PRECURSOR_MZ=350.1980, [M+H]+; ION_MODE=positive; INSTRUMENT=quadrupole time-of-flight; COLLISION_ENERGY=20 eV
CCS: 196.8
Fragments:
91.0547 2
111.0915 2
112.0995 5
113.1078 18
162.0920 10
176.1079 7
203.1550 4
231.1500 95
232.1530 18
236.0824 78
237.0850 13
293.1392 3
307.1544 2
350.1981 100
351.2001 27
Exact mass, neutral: 349.1903
Fragment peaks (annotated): 236.0824 C14H10N3O+; 231.1500 C14H19N2O+; 113.1078 C6H13N2+
Neutral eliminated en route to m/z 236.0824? C6H14N2
What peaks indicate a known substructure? 91.0547 = benzyl/tropylium
Formula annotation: C20H23N5O
Anyone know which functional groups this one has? amide; tertiary amine; benzene ring; piperazine
Give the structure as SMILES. c1ccc2nnn(Cc3ccc(C(=O)N4CCN(C)CC4C)cc3)c2c1
